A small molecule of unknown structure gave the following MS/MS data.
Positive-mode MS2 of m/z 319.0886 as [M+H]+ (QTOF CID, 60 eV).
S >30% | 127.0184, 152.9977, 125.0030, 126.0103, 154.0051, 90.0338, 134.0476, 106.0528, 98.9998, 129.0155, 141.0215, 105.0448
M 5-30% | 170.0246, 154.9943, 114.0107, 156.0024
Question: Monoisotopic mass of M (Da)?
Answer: 318.0805
Question: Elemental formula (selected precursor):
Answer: C13H20ClN2O3S+
Question: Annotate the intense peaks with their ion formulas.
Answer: 154.0051 C7H5ClNO+; 141.0215 C6H6ClN2+; 134.0476 C7H6N2O+; 126.0103 C6H5ClN+; 90.0338 C6H4N+
Question: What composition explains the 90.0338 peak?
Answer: C6H4N+
Question: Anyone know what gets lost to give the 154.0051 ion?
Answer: C6H15NO2S
Question: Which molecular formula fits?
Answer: C13H19ClN2O3S
Question: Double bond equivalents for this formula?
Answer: 5
Question: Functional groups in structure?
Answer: amide; aniline nitrogen; sulfonamide; benzene ring; aryl chloride
Question: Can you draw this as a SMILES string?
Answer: CC(C)C(C)NC(=O)c1ccc(Cl)c(NS(C)(=O)=O)c1
